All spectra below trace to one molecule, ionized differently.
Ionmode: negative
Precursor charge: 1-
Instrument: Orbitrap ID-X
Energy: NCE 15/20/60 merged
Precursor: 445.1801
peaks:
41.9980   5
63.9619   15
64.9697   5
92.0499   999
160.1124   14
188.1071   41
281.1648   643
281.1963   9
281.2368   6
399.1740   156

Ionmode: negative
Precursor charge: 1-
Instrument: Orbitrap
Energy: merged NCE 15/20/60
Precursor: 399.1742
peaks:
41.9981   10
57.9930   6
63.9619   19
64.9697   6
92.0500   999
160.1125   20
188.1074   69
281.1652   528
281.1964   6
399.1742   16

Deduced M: 400.1819 from 445.1801 as [M+HCOO]-, 400.1815 from 399.1742 as [M-H]-.
Question: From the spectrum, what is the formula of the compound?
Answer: C22H28N2O3S
Question: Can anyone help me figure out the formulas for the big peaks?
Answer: from the [M-H]- precursor, 281.1652 C18H21N2O-, 188.1074 C12H14NO-, 92.0500 C6H6N-
Question: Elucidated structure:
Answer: CC(C)(C)c1ccc(CN(C(=O)Nc2ccccc2)C2CCS(=O)(=O)C2)cc1
